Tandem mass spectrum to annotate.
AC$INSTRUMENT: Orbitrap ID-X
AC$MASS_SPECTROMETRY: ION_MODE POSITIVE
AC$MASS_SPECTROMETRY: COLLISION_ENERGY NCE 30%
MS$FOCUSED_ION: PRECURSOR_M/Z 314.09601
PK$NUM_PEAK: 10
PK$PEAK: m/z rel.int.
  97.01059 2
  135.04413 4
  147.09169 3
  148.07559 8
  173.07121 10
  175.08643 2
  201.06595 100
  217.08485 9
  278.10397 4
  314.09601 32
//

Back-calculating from [M+H]+, 314.09601 - 1.0073 yields a neutral mass of 313.0887 Da.
Taking C16H15N3O2S from the 26 candidates at 5 ppm (+0.8 ppm error, RDBE 11).
Explained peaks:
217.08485 C11H11N3O2+, loss of C5H5S
201.06595 C11H9N2O2+, loss of C5H7NS
173.07121 C10H9N2O+, loss of C6H7NOS
147.09169 C9H11N2+, loss of C7H5NO2S
Portions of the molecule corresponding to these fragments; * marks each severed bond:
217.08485 *NC(=O)NCc1ccnc(-c2ccco2)c1
201.06595 *C(=O)NCc1ccnc(-c2ccco2)c1
173.07121 *NCc1ccnc(-c2ccco2)c1
Solution: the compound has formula C16H15N3O2S and SMILES O=C(NCc1ccnc(-c2ccco2)c1)NCc1cccs1.
